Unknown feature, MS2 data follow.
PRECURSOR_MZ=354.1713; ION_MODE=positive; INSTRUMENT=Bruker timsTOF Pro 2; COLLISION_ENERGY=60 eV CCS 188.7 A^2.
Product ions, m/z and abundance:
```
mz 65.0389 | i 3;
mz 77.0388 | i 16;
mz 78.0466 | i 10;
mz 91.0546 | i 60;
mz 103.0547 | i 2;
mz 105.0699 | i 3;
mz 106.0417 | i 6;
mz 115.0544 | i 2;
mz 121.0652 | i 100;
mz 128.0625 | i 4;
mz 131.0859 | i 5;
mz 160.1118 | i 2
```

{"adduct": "[M+H]+", "neutral_mass": "353.1627", "fragments": "121.0652 C8H9O+; 91.0546 C7H7+; 77.0388 C6H5+", "diagnostic_ions": "91.0546 = benzyl/tropylium; 77.0388 = phenyl", "formula": "C21H23NO4", "groups": "carboxylic acid, amide, methoxy, benzene ring, piperidine", "smiles": "COc1cccc(CC(=O)N2CCC(C(=O)O)(c3ccccc3)CC2)c1"}
